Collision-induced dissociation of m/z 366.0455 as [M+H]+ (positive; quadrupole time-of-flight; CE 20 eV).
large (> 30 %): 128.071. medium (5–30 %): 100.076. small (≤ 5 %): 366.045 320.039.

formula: C15H16BrN3O3
fragments: 128.071 C6H10NO2+, 100.076 C5H10NO+
groups: carboxylic acid, tertiary amine, benzene ring, pyrrolidine, aryl bromide
smiles: O=C(O)C1CCCN1Cc1nc(Cc2cccc(Br)c2)no1
